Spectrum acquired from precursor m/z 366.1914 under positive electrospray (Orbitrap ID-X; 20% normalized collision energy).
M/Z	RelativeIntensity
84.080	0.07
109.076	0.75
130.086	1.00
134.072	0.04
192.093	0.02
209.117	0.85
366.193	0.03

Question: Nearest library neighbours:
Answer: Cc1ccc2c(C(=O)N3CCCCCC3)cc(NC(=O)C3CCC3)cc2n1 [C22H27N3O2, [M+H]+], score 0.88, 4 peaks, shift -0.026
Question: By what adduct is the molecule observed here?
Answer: [M+H]+
Question: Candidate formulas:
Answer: C15H23F4N5O (+0.7 ppm), C19H27NO6 (+0.8 ppm), C20H23N5O2 (-2.9 ppm), C14H28ClN5O4 (+3.1 ppm), C18H22F3N5 (+3.8 ppm); 21 CHNOPSFCl formulas within 5 ppm
Question: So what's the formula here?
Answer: C19H27NO6
Question: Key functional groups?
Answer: carboxylic acid, amide, methoxy, benzene ring, piperidine
Question: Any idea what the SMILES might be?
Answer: CCC(C(=O)N1CCCCC1C(=O)O)c1cc(OC)c(OC)c(OC)c1
